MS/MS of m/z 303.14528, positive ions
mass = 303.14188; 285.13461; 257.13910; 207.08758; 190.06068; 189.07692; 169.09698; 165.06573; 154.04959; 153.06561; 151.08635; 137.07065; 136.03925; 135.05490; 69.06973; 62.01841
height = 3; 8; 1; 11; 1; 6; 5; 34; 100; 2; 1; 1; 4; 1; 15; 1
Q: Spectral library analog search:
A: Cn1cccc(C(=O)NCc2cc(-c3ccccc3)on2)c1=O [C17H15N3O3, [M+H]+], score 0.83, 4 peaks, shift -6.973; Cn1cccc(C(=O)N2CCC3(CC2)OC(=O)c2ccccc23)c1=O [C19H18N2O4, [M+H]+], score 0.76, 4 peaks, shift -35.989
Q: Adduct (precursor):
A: [M+H]+
Q: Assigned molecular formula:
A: C15H18N4O3
Q: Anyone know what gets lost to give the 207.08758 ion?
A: C6H8O
Q: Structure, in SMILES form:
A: O=C(NCc1noc(C2CCCC2)n1)c1coc(C2CC2)n1
Q: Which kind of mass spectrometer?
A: Orbitrap ID-X
Q: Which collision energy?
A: NCE 30
